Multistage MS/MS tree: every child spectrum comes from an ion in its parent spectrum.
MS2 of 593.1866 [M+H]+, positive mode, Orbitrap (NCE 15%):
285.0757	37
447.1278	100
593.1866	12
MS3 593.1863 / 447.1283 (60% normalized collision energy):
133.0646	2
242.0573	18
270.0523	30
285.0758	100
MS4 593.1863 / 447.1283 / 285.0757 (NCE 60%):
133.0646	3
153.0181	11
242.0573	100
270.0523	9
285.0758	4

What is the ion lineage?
C28H33O14+, minus C6H10O4 gives C22H23O10+, minus C6H10O5 gives C16H13O5+
{"formula": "C28H32O14", "class": "Phenylpropanoids and polyketides / Flavonoids", "name": "Linarin", "smiles": "COc1ccc(-c2cc(=O)c3c(O)cc(OC4OC(COC5OC(C)C(O)C(O)C5O)C(O)C(O)C4O)cc3o2)cc1", "reported_from": "Buddleja officinalis, Cirsium japonicum, Chrysanthemum x morifolium, among others"}
